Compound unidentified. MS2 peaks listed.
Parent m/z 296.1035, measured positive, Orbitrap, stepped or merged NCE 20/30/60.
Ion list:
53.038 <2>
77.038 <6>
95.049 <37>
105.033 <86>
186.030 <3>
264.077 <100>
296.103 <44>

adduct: [M+H]+
neutral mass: 295.0957
precursor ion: C16H14N3O3+
fragments: 264.077 C15H10N3O2+; 186.030 C9H4N3O2+; 105.033 C7H5O+; 77.038 C6H5+
neutral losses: CH4O (methanol) to 264.077
diagnostic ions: 105.033 = benzoyl, 77.038 = phenyl
formula: C16H13N3O3
rdbe: 12
class: Benzene and substituted derivatives / Benzophenones
groups: ketone; methoxy; carbamate; benzene ring; imidazole
smiles: O(C)C(=O)Nc1nc2ccc(C(=O)c3ccccc3)cc2[nH]1
name: mebendazole
